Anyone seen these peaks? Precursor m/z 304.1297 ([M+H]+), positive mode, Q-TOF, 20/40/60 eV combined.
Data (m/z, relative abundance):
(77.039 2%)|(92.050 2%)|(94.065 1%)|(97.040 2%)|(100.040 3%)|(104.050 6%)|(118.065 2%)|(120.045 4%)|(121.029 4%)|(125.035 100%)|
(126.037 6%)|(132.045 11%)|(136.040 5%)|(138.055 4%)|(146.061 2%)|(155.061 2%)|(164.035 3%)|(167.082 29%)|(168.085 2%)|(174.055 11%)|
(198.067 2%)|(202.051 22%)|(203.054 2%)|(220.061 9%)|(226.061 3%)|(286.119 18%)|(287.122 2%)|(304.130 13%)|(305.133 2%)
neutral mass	303.1219
formula	C15H17N3O4
rdbe	9
name	3-{3-[3-(propan-2-yl)-1,2,4-oxadiazol-5-yl]propanamido}benzoic acid
smiles	CC(C)c1noc(CCC(=O)Nc2cccc(C(=O)O)c2)n1
